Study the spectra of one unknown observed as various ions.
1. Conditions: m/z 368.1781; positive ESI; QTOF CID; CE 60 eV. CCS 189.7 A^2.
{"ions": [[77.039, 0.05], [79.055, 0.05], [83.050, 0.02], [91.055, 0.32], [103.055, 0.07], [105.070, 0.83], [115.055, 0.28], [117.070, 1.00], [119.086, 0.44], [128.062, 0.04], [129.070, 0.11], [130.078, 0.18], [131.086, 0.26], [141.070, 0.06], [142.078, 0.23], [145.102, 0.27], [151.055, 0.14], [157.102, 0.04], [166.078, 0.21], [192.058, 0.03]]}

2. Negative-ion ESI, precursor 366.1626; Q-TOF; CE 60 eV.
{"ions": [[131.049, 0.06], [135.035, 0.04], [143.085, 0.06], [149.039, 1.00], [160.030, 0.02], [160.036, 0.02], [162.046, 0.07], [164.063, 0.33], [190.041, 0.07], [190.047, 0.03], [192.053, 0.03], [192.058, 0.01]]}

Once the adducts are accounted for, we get 367.1708 from 368.1781 as [M+H]+, 367.1699 from 366.1626 as [M-H]-.
Q: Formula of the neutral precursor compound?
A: C21H22FN3O2
Q: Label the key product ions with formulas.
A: from the [M-H]- precursor, 164.063 C8H7FN3-, 162.046 C8H5FN3-, 149.039 C12H5-, 143.085 C11H11-, 131.049 C9H7O-
Q: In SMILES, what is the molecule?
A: N(C(=O)C1(c2ccc(C)cc2)CCOCC1)c1nc2cc(F)ccc2n1C
